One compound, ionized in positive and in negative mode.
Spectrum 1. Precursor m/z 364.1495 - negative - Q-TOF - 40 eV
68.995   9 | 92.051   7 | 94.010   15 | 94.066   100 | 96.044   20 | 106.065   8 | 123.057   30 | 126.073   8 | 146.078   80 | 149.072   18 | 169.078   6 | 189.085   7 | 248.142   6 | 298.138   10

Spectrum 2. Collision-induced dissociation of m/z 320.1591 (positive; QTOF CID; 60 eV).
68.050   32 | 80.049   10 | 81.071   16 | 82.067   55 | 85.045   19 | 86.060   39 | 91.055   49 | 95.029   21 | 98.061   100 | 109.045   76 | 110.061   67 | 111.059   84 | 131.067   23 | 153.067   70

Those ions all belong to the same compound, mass 319.1513 from 364.1495 as [M+HCOO]-; 319.1518 from 320.1591 as [M+H]+.
Q: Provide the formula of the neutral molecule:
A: C14H20F3N3O2
Q: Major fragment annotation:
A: from the [M+H]+ precursor, 153.067 C7H9N2O2+, 111.059 C7H8F+, 109.045 C7H6F+, 98.061 C5H8NO+, 82.067 C5H8N+
Q: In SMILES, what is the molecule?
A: Cc1noc(C)c1CNC(=O)NC(C1CCCC1)C(F)(F)F
